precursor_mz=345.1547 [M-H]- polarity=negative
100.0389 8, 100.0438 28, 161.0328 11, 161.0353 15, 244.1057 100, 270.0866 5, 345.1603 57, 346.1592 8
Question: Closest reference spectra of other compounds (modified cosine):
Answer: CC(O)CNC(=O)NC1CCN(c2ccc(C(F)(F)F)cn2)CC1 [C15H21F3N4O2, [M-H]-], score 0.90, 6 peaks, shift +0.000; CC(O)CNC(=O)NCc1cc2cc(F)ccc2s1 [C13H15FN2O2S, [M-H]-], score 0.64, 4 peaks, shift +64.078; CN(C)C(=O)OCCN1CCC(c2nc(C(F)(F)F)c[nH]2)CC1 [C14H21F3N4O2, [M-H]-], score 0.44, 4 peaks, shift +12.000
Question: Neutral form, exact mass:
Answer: 346.1617
Question: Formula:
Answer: C15H21F3N4O2
Question: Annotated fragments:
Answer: 270.0866 C12H11F3N3O-; 244.1057 C11H13F3N3-; 161.0328 C6H4F3N2-
Question: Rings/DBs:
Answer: 6
Question: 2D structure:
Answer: CC(CO)NC(=O)NC1CCN(c2ccc(C(F)(F)F)cn2)CC1
Question: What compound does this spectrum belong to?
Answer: 3-(1-hydroxypropan-2-yl)-1-{1-[5-(trifluoromethyl)pyridin-2-yl]piperidin-4-yl}urea
Question: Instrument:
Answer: Bruker timsTOF Pro 2
Question: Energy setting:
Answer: 20 eV
Question: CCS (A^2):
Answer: 183.0
